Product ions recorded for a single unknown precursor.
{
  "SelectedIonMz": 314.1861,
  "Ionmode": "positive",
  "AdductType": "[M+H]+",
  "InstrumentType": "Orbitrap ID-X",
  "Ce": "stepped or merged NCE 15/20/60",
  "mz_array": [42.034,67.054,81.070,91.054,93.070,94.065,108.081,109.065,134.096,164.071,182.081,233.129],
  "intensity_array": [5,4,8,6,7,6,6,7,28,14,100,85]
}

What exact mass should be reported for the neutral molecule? 313.1790
Any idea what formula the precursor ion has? C18H24N3O2+
Give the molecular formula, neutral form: C18H23N3O2
What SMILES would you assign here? CCc1[nH]c(=O)c(C(=O)N2CCCC2c2cccn2C)cc1C
